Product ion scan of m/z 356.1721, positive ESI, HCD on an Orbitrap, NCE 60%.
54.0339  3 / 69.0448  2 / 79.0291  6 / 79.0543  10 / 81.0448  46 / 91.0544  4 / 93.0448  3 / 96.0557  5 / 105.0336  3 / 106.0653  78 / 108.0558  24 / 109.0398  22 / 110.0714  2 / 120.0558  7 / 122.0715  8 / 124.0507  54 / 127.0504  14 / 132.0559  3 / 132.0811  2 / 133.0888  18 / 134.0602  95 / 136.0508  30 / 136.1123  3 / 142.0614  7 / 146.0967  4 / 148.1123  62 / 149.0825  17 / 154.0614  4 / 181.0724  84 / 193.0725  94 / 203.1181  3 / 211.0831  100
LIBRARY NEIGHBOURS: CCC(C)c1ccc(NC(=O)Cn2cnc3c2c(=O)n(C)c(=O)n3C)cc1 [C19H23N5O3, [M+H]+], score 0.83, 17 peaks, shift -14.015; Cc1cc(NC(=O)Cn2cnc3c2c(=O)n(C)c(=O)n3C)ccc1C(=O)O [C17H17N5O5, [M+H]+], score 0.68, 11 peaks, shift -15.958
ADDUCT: [M+H]+
FORMULA: C18H21N5O3
FRAGMENTS: 193.0725 C8H9N4O2+, 181.0724 C7H9N4O2+, 148.1123 C10H14N+, 134.0602 C8H8NO+, 106.0653 C7H8N+
SMILES: CC(C)c1ccc(NC(=O)Cn2cnc3c2c(=O)n(C)c(=O)n3C)cc1
